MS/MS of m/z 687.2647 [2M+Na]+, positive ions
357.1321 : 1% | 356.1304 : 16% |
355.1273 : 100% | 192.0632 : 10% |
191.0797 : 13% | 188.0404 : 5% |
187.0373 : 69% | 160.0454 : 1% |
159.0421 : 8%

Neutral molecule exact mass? 332.1372. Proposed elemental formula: C17H20N2O5. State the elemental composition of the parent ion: C34H40N4NaO10+. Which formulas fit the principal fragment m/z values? 355.1273 C17H20N2NaO5+, 191.0797 C8H12N2NaO2+, 187.0373 C9H8NaO3+. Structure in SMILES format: COc1ccc(C(NC(=O)c2cc(C(C)(C)C)on2)C(=O)O)cc1. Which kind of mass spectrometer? Bruker timsTOF Pro 2. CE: 40 eV. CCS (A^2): 275.5.
